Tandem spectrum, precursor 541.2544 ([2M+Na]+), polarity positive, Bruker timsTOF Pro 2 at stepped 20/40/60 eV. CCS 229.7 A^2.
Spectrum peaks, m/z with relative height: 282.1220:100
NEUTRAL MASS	259.1321
FORMULA	C14H17N3O2
FRAGMENTS	282.1220 C14H17N3NaO2+
GROUPS	amide, benzene ring
SMILES	Cc1cc(C)cc(C(=O)N(C)CCc2ncon2)c1
